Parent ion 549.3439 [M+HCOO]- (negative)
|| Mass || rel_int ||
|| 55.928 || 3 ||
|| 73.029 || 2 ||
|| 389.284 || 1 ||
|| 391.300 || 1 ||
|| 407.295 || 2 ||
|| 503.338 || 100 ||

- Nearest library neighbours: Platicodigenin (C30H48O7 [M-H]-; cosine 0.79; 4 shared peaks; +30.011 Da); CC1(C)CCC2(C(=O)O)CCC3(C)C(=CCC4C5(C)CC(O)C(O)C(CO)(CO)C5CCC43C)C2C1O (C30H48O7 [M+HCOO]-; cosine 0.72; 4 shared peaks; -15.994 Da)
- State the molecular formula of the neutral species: C30H48O6
- Formula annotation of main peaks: 503.338 C30H47O6-
- Which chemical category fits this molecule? Lipids and lipid-like molecules > Prenol lipids > Triterpenoids
- Annotated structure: C12(C)CCC3(C(=O)O)CCC(C)(C)CC3C1=CCC1C3(C)CC(O)C(O)C(C)(CO)C3C(O)CC12C
- What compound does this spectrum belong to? Terminolic acid
- Reported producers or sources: Centella asiatica, Siphoneugena densiflora and 4 more
- Which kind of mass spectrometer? Orbitrap ID-X
- Energy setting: merged NCE 15/20/60
